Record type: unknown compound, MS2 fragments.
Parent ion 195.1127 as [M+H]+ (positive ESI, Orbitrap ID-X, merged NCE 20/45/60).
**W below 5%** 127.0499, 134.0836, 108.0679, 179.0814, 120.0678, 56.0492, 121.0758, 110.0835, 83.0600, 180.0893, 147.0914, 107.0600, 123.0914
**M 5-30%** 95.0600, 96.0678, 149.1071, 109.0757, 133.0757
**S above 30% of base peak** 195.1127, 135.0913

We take [M+H]+, so the intact neutral weighs 195.1127 - 1.0073 = 194.1054 Da.
2 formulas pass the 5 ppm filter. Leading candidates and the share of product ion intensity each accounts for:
C10H14N2O2 -0.5 ppm, 100%
C5H15ClN6 +3.9 ppm, 2%
The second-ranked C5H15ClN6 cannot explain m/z 135.0913, whereas C10H14N2O2 assigns it as C8H11N2+.
Record: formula C10H14N2O2; mass accuracy -0.5 ppm; RDBE 5; chosen by fragment support.
Fragment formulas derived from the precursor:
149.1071 C9H13N2+, loss of formic acid (or H2O + CO) (CH2O2)
135.0913 C8H11N2+, loss of C2H4O2
133.0757 C8H9N2+, loss of C2H6O2
109.0757 C6H9N2+, loss of C4H6O2
96.0678 C5H8N2+, loss of C5H7O2
95.0600 C5H7N2+, loss of C5H8O2
Fragments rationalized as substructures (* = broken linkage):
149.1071 *C1CC(C)c2nc(C)cn2C1
109.0757 *C(C)c1nc(C)cn1*
96.0678 *Cn1cc(C)nc1*
95.0600 *Cn1cc(C)nc1*
Taken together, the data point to Cc1cn2c(n1)C(C)CC(C(=O)O)C2 (C10H14N2O2).
